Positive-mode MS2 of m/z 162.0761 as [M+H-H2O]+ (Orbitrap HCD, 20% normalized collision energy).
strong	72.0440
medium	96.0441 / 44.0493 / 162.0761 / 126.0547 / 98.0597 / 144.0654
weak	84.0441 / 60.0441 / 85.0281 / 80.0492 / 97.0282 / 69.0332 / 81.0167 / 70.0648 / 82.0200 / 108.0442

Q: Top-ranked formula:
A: C6H13NO5
Q: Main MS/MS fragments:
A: 126.0547 C6H8NO2+; 98.0597 C5H8NO+; 96.0441 C5H6NO+; 72.0440 C3H6NO+; 44.0493 C2H6N+
Q: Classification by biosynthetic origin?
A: Carbohydrates / Aminosugars and aminoglycosides
Q: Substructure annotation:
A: alcohol, primary amine
Q: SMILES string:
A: OC1C(N)C(O)OC(CO)C1O
Q: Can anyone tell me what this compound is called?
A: D-Galactosamine
Q: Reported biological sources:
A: Escherichia coli
